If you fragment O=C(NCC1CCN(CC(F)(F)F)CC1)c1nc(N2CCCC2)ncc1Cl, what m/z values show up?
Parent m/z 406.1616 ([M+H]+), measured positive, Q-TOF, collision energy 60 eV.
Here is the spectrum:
85.9802 (4), 92.0315 (6), 110.0219 (15), 112.0377 (24), 112.9911 (11), 126.0534 (42), 128.0015 (11), 138.0533 (16), 140.0016 (73), 142.0174 (6), 151.0608 (4), 152.0691 (13), 153.0219 (6), 178.0842 (4), 180.1003 (100), 182.0487 (81)
CCS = 197.0
